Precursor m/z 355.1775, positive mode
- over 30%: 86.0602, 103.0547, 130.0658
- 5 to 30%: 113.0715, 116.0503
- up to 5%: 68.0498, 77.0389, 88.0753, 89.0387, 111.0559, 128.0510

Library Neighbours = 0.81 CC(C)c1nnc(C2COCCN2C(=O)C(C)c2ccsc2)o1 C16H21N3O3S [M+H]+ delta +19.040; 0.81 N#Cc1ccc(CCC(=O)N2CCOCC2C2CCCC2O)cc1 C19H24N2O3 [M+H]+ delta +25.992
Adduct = [M+H]+
Neutral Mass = 354.1692
Formula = C19H22N4O3
Fragments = 130.0658 C9H8N+; 103.0547 C8H7+; 86.0602 C4H8NO+
Diagnostic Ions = 77.0389 = phenyl
Smiles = CC(C)c1nnc(C2COCCN2C(=O)CCc2ccc(C#N)cc2)o1
Instrument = Bruker timsTOF Pro 2
Collision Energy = 60 eV
Ccs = 177.3
